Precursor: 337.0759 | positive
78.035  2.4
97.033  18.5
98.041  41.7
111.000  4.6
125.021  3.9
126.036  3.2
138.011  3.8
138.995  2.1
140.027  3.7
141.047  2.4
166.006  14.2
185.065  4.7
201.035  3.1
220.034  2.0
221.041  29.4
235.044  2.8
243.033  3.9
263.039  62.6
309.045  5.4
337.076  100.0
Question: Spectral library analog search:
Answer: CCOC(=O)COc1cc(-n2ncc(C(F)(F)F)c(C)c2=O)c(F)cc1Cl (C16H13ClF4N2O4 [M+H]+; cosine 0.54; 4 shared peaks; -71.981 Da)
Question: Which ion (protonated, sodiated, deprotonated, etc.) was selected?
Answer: [M+H]+
Question: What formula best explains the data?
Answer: C16H14ClFN2O3
Question: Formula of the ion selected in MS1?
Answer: C16H15ClFN2O3+
Question: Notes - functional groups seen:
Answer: ester, amide, benzene ring, pyridine, aryl fluoride, aryl chloride
Question: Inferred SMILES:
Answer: CCOC(=O)C(NC(=O)c1ccncc1F)c1ccc(Cl)cc1
Question: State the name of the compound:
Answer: ethyl 2-(4-chlorophenyl)-2-[(3-fluoropyridin-4-yl)formamido]acetate
Question: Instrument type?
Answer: Bruker timsTOF Pro 2
Question: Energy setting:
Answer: 20/40/60 eV combined
Question: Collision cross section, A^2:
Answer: 186.5
